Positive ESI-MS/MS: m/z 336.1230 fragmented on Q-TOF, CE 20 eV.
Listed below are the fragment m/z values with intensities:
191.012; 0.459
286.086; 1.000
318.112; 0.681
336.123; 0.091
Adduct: [M+H]+. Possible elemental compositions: C15H17F4NO3 (+3.8 ppm), C9H20ClF2N5O4 (-4.4 ppm), C14H19F2NO6 (-6.9 ppm), C18H14FN5O (-7.5 ppm), C8H14F5N7O2 (+8.4 ppm); 68 CHNOPSFCl formulas within 10 ppm. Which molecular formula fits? C15H17F4NO3. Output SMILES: Fc1ccc(C(F)(F)F)cc1C(=O)N1CCC(O)(COC)CC1.
